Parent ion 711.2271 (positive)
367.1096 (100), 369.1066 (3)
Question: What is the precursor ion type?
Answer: [2M+Na]+
Question: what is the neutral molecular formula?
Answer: C18H20N2O3S
Question: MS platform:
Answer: Bruker timsTOF Pro 2
Question: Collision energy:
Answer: 20 eV
Question: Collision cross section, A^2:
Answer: 261.5
